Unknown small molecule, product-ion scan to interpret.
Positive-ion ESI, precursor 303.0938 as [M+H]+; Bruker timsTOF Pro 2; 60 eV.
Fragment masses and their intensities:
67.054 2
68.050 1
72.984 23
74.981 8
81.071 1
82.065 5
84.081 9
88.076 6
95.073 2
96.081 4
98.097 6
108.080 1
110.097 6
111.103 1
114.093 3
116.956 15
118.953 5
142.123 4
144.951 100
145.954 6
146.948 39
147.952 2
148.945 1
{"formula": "C13H19ClN2O2S", "groups": "amide; methoxy; tertiary amine; piperidine; thiophene; aryl chloride", "smiles": "COCCN1CCC(NC(=O)c2ccc(Cl)s2)CC1"}
